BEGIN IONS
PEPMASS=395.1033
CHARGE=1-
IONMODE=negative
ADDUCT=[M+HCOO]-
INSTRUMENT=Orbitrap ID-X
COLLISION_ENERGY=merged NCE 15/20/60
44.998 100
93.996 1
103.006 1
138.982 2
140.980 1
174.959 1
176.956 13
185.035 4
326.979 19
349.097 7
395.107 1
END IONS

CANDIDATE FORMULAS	C15H18N4O4S (+0.6 ppm), C10H21F2N2O7P (-1.0 ppm), C11H21ClF2N2O6 (-1.5 ppm), C10H19ClN8O2S (+3.1 ppm), C18H17F3N2S (-3.9 ppm); 56 CHNOPSFCl formulas within 5 ppm
FORMULA	C15H18N4O4S
NEUTRAL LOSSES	CH2O2 (formic acid from the adduct) to 349.097
SMILES	CS(=O)(=O)N1CCN(C(=O)Cn2c(=O)cnc3ccccc32)CC1
